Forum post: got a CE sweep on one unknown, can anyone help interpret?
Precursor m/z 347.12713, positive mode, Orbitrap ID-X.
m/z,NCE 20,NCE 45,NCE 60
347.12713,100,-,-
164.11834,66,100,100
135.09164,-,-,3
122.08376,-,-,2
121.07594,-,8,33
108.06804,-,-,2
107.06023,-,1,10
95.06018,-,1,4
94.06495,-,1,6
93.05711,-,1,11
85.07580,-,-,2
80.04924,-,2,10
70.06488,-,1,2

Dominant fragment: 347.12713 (C17H20ClN4O2+) at low energy, 164.11834 (C9H14N3+) at high energy.
Adduct	[M+H]+
Formula	C17H19ClN4O2
Smiles	COc1cc(NC(=O)N2CCN(c3ccncc3)CC2)ccc1Cl
